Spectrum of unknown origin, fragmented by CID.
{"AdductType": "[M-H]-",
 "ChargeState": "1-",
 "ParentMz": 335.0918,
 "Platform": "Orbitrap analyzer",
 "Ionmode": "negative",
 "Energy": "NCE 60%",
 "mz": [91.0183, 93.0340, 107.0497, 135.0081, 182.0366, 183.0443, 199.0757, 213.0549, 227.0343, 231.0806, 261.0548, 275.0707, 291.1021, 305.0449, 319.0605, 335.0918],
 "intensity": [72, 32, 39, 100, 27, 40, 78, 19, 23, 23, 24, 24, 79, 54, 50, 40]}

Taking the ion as [M-H]-, the neutral mass is 335.0918 + 1.0073 = 336.0991 Da.
A 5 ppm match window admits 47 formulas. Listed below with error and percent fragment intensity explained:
C10H14F2N6O5 -0.9 ppm, 100%
C18H18F2O2S -1.4 ppm, 97%
C20H16O5 -2.1 ppm, 100%
C11H18FN4O5P -2.4 ppm, 100%
C13H16N6O3S -4.1 ppm, 100%
Fragment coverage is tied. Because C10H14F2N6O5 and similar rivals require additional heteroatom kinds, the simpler C20H16O5 is chosen (-2.1 ppm; RDBE 13).
Annotated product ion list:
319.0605 C19H11O5-, loss of CH4
305.0449 C18H9O5-, loss of C2H6
291.1021 C19H15O3-, loss of CO2
261.0548 C17H9O3-, loss of C3H6O2
107.0497 C7H7O-, loss of C13H8O4
93.0340 C6H5O-, loss of C14H10O4
91.0183 C6H3O-, loss of C14H12O4
Each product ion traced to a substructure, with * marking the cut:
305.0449 *C1(*)C=Cc2c(ccc(-c3coc4cc(O)ccc4c3=O)c2O)O1
From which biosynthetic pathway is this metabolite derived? Shikimates and Phenylpropanoids / Isoflavonoids
Compound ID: Glabrone; molecular formula C20H16O5; SMILES c12ccc(-c3coc4cc(O)ccc4c3=O)c(O)c1C=CC(C)(C)O2
